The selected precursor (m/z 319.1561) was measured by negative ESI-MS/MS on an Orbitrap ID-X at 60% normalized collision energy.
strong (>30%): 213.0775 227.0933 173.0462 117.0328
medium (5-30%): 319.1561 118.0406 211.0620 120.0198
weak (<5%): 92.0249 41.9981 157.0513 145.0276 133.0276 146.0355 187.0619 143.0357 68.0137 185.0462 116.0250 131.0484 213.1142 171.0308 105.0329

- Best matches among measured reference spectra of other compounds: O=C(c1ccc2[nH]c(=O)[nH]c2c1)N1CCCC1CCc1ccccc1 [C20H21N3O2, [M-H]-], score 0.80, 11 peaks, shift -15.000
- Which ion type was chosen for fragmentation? [M-H]-
- Uncharged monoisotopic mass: 320.1637
- What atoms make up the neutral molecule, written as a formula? C19H20N4O
- Determine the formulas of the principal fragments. 227.0933 C12H11N4O-, 213.0775 C11H9N4O-, 173.0462 C8H5N4O-
- Inferred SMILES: CC1CN(C(=O)c2cnc3nc[nH]c3c2)CCC1c1ccccc1
- Name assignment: 1-{3H-imidazo[4,5-b]pyridine-6-carbonyl}-3-methyl-4-phenylpiperidine
